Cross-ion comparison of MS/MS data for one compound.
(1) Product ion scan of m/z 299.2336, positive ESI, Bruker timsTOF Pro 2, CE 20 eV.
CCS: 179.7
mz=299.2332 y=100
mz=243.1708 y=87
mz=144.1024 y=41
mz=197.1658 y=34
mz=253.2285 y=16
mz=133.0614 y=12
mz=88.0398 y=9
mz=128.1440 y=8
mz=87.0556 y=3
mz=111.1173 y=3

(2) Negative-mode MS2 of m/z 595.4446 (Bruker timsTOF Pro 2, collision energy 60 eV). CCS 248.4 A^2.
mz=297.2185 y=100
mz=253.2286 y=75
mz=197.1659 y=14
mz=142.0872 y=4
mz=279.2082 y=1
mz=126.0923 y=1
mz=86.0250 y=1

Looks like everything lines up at 298.2263 from 299.2336 as [M+H]+, 298.2259 from 595.4446 as [2M-H]- neutral.
Q: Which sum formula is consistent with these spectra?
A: C16H30N2O3
Q: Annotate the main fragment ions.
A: from the [M+H]+ precursor, 253.2285 C15H29N2O+; 243.1708 C12H23N2O3+; 197.1658 C11H21N2O+; 144.1024 C7H14NO2+; 133.0614 C4H9N2O3+
Q: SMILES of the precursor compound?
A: CCC(C)N(CC(=O)O)CC(=O)NC1CCCC(C)C1C
Q: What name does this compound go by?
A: 2-[(butan-2-yl)({[(2,3-dimethylcyclohexyl)carbamoyl]methyl})amino]acetic acid
